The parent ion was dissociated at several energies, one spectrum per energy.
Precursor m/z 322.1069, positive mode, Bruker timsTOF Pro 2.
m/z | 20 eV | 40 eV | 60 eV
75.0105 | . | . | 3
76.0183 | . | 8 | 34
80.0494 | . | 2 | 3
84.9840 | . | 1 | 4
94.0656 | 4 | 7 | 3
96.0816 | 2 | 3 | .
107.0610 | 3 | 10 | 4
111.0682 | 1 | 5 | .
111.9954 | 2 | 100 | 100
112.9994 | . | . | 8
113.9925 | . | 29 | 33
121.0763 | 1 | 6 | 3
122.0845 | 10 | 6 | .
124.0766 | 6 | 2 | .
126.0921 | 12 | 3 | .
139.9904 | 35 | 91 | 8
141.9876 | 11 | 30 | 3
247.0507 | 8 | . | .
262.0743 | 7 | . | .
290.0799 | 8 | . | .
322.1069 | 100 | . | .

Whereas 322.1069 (C14H17ClN5O2+) is the most intense fragment under gentle conditions, 111.9954 (C5H3ClN+) prevails under harsh ones.
ADDUCT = [M+H]+
FRAGMENTS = 139.9904 C6H3ClNO+, 122.0845 C7H10N2+, 111.9954 C5H3ClN+, 76.0183 C5H2N+
FORMULA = C14H16ClN5O2
SMILES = c1c(C2CN(C(=O)c3cncc(Cl)c3)CC2OC)nnn1C
